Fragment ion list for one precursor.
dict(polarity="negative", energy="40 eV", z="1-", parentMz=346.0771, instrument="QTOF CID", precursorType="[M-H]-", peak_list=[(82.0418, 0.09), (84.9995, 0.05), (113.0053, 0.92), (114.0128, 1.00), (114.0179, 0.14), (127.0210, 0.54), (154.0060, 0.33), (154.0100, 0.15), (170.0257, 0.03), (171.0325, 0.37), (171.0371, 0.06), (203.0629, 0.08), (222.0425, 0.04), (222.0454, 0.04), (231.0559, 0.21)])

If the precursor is [M-H]-, then M = 346.0771 + 1.0073 = 347.0844 Da.
Of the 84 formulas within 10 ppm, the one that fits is C15H14FN5O2S (-2.4 ppm, RDBE 11).
Annotated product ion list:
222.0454 C8H8N5OS-, loss of C7H5FO
114.0128 C3H4N3S-, loss of C12H9FN2O2
84.9995 C3H3NS-, loss of C12H10FN4O2
Fragments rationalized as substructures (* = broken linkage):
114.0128 *Sc1nnc(C)n1*
Conclusion: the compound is c1nc(CSc2nnc(C)n2CC(N)=O)oc1-c1cccc(F)c1, formula C15H14FN5O2S.
